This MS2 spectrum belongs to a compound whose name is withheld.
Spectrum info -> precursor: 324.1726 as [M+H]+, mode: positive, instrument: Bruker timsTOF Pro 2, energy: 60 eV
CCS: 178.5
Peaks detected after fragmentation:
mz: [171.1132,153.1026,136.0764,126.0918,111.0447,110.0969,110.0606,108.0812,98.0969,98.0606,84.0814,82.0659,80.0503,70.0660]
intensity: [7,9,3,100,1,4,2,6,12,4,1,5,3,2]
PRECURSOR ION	C16H23FN3O3+
FORMULA	C16H22FN3O3
RDBE	7
SMILES	Cc1ccc(NC(=O)C(C)N2CCCC(O)(C(N)=O)C2)c(F)c1
